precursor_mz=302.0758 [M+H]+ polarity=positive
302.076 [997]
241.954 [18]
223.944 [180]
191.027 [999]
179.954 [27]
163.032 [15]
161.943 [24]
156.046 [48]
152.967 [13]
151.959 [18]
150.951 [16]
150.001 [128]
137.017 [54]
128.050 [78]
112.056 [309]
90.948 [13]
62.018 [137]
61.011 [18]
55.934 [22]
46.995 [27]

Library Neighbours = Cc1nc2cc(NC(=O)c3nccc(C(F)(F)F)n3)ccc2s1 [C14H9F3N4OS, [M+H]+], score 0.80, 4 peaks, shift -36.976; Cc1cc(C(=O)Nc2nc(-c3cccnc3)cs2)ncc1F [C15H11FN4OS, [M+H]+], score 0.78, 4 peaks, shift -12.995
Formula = C15H12FN3OS
Fragments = 191.027 C9H7N2OS+, 112.056 C6H7FN+
Smiles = n1c(C)sc2ccc(NC(=O)c3ncc(F)cc3C)cc12
Instrument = Orbitrap ID-X
Collision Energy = stepped or merged NCE 20/45/60
